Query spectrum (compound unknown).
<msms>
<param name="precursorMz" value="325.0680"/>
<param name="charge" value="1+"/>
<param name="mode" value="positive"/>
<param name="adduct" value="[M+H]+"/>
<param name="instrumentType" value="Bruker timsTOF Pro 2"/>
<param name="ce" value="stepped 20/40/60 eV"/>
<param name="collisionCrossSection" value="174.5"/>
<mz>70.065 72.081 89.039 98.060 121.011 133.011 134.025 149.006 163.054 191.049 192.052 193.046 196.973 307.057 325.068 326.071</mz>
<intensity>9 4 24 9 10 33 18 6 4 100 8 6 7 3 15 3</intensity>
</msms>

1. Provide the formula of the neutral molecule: C14H16N2O3S2
2. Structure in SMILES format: O=C(CNS(=O)(=O)c1cc2ccccc2s1)N1CCCC1
3. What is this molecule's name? N-[2-oxo-2-(pyrrolidin-1-yl)ethyl]-1-benzothiophene-2-sulfonamide
